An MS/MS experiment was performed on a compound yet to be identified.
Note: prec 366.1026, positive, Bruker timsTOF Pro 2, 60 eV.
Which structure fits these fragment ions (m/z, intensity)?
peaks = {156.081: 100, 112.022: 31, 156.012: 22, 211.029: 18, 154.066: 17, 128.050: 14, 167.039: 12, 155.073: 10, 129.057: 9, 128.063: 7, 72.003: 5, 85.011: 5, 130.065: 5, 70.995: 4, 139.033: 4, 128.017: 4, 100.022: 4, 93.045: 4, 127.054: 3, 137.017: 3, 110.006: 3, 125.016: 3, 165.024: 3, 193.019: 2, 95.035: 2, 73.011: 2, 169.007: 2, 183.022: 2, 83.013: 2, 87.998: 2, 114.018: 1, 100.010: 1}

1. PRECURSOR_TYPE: [M+H]+
2. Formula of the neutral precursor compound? C18H15N5O2S
3. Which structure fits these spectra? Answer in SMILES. Cc1nc(-c2nnc[nH]2)sc1C(=O)OC(C)c1cnc2ccccc2c1
